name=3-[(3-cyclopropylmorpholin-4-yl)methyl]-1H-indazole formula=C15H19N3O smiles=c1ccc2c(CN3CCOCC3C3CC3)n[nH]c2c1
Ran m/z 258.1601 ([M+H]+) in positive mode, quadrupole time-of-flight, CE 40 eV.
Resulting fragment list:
77.039 6
104.050 11
131.061 100
CCS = 159.7
